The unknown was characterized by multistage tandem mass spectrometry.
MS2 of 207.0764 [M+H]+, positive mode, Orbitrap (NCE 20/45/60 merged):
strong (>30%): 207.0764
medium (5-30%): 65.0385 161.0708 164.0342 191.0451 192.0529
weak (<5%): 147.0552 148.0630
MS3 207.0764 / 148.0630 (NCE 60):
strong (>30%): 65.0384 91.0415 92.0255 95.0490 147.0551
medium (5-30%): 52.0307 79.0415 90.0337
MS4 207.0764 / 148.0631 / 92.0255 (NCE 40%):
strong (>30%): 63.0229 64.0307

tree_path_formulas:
C10H11N2O3+, minus C2H3O2 gives C8H8N2O+, minus C2H4N2 gives C6H4O+
Formula	C10H10N2O3
Smiles	CN(C)c1nc2cc(C(=O)O)ccc2o1
